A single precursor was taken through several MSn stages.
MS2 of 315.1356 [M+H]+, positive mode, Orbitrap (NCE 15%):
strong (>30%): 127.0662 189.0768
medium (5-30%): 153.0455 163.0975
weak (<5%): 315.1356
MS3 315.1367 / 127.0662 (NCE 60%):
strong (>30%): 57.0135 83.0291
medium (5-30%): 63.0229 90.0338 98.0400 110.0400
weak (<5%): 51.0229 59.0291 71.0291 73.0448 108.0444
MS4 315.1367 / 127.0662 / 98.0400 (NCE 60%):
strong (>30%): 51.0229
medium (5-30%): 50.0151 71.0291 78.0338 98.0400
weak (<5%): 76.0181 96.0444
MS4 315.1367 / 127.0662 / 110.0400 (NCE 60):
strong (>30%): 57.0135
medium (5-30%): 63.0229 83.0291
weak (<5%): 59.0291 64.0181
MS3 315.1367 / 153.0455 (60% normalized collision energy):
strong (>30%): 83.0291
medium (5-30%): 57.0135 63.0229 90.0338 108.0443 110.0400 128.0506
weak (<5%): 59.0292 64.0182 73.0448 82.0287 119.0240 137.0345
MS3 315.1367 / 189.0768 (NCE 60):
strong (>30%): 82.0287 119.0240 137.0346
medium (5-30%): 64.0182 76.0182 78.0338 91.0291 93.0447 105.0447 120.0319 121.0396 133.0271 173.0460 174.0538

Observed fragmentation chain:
C15H16FN6O+, minus C9H8N4O gives C6H8FN2+, minus CH3N gives C5H5FN+
C15H16FN6O+, minus C9H8N4O gives C6H8FN2+, minus H3N gives C6H5FN+
C15H16FN6O+, minus C8H10N4 gives C7H6FN2O+
C15H16FN6O+, minus C6H7FN2 gives C9H9N4O+
1. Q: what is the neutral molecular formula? C15H15FN6O
2. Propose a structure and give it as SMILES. Cc1nn(C)c2ncc(NC(=O)NCc3ncccc3F)cc12
